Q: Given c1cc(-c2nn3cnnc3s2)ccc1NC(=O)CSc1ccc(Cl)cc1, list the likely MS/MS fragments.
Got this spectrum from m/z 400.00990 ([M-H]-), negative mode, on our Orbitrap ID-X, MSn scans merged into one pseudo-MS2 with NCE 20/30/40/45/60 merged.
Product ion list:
(400.00897, 90) "C17H11ClN5OS2-"; (247.01074, 17); (216.03421, 49) "C9H6N5S-"; (156.98824, 20) "C7H6ClS-"; (142.97229, 80) "C6H4ClS-"; (98.98947, 100); (70.98346, 21) "C2HNS-"; (57.97553, 39) "CNS-"
